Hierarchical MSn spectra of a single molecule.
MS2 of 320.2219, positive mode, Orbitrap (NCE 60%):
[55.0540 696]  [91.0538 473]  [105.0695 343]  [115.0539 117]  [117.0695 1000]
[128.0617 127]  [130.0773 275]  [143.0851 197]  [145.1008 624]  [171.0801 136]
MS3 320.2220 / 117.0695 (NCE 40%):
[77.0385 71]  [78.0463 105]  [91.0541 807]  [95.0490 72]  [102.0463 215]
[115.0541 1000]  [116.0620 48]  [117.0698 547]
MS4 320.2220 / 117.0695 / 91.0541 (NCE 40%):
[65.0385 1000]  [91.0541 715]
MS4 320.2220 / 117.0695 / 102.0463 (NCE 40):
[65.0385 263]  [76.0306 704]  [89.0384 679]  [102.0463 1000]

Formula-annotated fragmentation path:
C19H30NO3+, minus C10H21NO3 gives C9H9+, minus C2H2 gives C7H7+
C19H30NO3+, minus C10H21NO3 gives C9H9+, minus CH3 gives C8H6+
How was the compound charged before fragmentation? [M+H]+. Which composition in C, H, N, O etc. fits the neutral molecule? C19H29NO3. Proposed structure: COCC(CC(C)C)NCC1CCCc2ccc(C(=O)O)cc21. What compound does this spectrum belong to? 8-{[(1-methoxy-4-methylpentan-2-yl)amino]methyl}-5,6,7,8-tetrahydronaphthalene-2-carboxylic acid.
